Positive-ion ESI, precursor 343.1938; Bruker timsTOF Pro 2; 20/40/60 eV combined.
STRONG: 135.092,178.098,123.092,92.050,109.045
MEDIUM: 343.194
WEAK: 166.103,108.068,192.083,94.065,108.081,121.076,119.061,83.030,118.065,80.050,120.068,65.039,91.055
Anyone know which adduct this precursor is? [M+H]+
Neutral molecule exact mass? 342.1856
Write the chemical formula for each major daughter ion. 178.098 C9H12N3O+, 135.092 C8H11N2+, 123.092 C7H11N2+
Which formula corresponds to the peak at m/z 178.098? C9H12N3O+
Marker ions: 109.045 = fluorobenzyl
Which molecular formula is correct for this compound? C19H23FN4O
Q: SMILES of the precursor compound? C(c1ccccc1F)N(C(=O)NCc1cccnc1N(C)C)C1CC1
